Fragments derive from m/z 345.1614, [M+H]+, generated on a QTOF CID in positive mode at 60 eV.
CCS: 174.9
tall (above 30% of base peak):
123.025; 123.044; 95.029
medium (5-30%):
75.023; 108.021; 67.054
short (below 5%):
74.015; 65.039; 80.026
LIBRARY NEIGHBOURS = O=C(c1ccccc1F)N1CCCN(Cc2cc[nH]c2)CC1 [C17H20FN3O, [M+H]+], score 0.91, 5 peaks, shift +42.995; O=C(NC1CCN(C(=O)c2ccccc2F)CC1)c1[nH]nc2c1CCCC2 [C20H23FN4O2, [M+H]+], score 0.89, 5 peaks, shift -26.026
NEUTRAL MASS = 344.1536
FORMULA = C19H21FN2O3
SMILES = CCc1ccc(C(=O)N2CCCN(C(=O)c3ccccc3F)CC2)o1
